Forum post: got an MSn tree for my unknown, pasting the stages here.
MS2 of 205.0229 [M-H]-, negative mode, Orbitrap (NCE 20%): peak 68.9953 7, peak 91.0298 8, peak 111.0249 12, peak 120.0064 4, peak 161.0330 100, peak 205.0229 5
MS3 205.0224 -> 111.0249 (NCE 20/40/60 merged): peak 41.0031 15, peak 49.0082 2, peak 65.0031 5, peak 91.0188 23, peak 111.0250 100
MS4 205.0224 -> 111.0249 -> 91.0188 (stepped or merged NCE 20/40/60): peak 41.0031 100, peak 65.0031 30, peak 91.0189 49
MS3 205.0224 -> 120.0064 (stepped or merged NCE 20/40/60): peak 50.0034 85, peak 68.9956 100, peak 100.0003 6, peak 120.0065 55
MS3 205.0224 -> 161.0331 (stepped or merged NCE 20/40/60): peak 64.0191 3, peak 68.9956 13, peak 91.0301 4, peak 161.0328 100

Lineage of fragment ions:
C7H4F3N2O2- -(CO2)-> C6H4F3N2-
Formula: C7H5F3N2O2
Smiles: Cc1cc(C(=O)O)nc(C(F)(F)F)n1
